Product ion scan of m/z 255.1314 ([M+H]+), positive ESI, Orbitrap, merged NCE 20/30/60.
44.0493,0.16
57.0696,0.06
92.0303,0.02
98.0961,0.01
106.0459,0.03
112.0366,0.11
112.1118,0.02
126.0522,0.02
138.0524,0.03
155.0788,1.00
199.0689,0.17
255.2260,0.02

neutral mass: 254.1242
formula: C10H17F3N2O2
diagnostic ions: 57.0696 = butyl cation
smiles: CC(C)(C)OC(=O)N1CCNC(C(F)(F)F)C1
